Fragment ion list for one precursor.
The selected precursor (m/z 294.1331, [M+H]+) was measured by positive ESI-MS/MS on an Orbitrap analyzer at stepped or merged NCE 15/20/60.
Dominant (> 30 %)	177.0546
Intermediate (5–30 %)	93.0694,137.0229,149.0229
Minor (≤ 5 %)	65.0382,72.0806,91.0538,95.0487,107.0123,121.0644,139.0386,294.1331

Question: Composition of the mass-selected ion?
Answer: C15H20NO5+
Question: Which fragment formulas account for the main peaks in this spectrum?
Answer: 177.0546 C10H9O3+, 149.0229 C8H5O3+, 137.0229 C7H5O3+, 107.0123 C6H3O2+, 93.0694 C7H9+
Question: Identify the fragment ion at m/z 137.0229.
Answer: C7H5O3+
Question: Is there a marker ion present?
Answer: 72.0806 = valine immonium
Question: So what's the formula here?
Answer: C15H19NO5
Question: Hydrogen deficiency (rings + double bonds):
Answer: 7
Question: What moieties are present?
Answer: carboxylic acid, amide, benzene ring
Question: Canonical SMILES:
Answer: CC(C)C(NC(=O)c1ccc2c(c1)OCCCO2)C(=O)O
